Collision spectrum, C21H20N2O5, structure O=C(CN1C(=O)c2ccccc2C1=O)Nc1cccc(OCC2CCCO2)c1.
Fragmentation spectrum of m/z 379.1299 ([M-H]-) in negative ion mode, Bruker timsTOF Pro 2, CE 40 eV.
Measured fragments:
S above 30% of base peak: m/z 132.046 [C8H6NO-]; 146.025 [C8H4NO2-]; 160.041 [C9H6NO2-]
M 5-30%: m/z 105.035 [C7H5O-]; 133.030 [C8H5O2-]; 134.025 [C7H4NO2-]; 159.033 [C9H5NO2-]
W below 5%: m/z 77.040 [C6H5-]; 102.036 [C7H4N-]; 104.051 [C7H6N-]
